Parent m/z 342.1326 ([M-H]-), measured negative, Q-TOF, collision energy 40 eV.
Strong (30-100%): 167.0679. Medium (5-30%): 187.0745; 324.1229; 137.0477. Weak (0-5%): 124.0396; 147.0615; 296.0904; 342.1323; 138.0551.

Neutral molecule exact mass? 343.1395. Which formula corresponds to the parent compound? C17H20F3NO3. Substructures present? carboxylic acid; amide; benzene ring; trifluoromethyl. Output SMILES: CC(C)(CNC(=O)C1CCC1C(=O)O)c1ccc(C(F)(F)F)cc1.
